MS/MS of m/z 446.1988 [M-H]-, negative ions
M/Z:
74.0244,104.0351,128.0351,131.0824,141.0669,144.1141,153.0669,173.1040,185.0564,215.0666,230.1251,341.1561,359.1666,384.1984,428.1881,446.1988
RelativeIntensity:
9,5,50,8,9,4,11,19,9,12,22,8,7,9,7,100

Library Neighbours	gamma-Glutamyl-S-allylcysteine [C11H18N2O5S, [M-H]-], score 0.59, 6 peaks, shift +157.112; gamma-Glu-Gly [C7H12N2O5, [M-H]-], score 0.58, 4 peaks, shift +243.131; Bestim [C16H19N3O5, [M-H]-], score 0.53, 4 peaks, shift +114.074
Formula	C16H29N7O8
Fragments	384.1984 C15H26N7O5-, 341.1561 C13H21N6O5-, 215.0666 C8H11N2O5-, 185.0564 C7H9N2O4-, 153.0669 C7H9N2O2-, 141.0669 C6H9N2O2-, 128.0351 C5H6NO3-, 74.0244 C2H4NO2-
Diagnostic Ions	74.0244 = glycinate
Smiles	NC(N)=NCCCC(N)C(=O)NCC(=O)NC(CCC(=O)O)C(=O)NC(CO)C(=O)O
Name	Arg-gly-glu-ser
Instrument	Orbitrap ID-X
Collision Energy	NCE 20/30/60 merged
